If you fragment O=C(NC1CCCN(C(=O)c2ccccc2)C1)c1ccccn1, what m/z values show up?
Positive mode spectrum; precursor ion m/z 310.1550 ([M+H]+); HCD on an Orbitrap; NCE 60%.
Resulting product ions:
53.0384  2.5 (C4H5+)
77.0383  6.2 (C6H5+)
84.0804  8.1 (C5H10N+)
95.0488  37.8 (C6H7O+)
96.0440  4.1 (C5H6NO+)
105.0331  100.0 (C7H5O+)
